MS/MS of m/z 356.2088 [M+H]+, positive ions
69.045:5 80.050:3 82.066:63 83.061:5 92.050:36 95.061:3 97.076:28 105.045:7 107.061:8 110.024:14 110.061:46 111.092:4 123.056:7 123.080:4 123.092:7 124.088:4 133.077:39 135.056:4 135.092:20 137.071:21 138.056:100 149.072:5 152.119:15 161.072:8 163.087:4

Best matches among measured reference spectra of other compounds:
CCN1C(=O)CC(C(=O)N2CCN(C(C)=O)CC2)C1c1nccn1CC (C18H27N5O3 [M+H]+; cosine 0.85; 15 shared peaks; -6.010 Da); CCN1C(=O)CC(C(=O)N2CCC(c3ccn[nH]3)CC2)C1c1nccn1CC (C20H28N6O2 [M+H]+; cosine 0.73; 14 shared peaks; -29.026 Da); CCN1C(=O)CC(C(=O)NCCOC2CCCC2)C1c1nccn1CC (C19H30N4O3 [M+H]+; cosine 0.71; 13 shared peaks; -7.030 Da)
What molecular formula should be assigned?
C19H25N5O2
Major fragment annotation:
138.056 C7H8NO2+, 110.061 C6H8NO+, 82.066 C5H8N+
Structure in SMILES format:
O=C1CC(C(=O)N(C)Cc2ccccn2)C(c2nccn2CC)N1CC
Instrument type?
Bruker timsTOF Pro 2
Which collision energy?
60 eV
Collision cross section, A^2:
181.7
